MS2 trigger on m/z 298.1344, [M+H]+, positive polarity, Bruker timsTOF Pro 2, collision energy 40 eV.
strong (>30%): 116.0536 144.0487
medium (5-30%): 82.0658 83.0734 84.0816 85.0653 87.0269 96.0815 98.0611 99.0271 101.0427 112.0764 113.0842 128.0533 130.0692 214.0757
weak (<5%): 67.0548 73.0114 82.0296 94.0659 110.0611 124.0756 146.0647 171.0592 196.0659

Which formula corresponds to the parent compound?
C12H19N5O2S
Proposed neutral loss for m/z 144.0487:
C6H10N4O
Can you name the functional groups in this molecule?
lactam; thioether
What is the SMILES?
O=C1NCCCCC1Sc1nnnn1C1CCOCC1
So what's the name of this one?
3-{[1-(oxan-4-yl)-1H-1,2,3,4-tetrazol-5-yl]sulfanyl}azepan-2-one
